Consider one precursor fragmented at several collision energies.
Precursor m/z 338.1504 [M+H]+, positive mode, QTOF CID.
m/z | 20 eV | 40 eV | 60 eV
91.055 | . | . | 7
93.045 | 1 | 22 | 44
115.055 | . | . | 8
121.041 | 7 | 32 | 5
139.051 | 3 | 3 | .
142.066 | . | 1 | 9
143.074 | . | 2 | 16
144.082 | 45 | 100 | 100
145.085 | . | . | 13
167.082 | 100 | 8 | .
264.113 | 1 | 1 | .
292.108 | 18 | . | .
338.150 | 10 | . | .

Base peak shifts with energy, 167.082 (C8H11N2O2+) first, then 144.082 (C10H10N+) at the top of the ramp.
Propose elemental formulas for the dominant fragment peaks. 292.108 C17H14N3O2+; 167.082 C8H11N2O2+; 144.082 C10H10N+; 143.074 C10H9N+; 121.041 C6H5N2O+; 93.045 C5H5N2+. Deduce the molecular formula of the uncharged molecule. C19H19N3O3. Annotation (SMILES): O=C(Cc1c[nH]c2c(C)cccc12)Nc1cccnc1C(=O)OCC.
